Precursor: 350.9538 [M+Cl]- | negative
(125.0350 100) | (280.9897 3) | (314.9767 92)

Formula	C12H10Cl2N2O2S
Name	6-{[(3,4-dichlorobenzyl)sulfanyl]methyl}-2,4(1H,3H)-pyrimidinedione
Smiles	O=c1cc(CSCc2ccc(Cl)c(Cl)c2)[nH]c(=O)[nH]1
Instrument	Orbitrap ID-X
Collision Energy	15% (normalized)
